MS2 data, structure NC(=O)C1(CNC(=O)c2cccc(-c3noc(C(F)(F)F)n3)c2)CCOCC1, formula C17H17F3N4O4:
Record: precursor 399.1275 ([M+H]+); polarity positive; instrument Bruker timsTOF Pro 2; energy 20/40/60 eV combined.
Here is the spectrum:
382.1023 690 C17H15F3N3O4+
354.1070 464 C16H15F3N3O3+
336.0969 25 C16H13F3N3O2+
324.0958 98 C15H13F3N3O2+
258.0490 41 C10H7F3N3O2+
241.0231 999 C10H4F3N2O2+
213.0276 22 C9H4F3N2O+
193.0213 32 C9H3F2N2O+
165.0265 21
163.0310 38
144.0326 101
116.0381 42
97.0661 170 C6H9O+
90.0349 31
CCS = 193.7
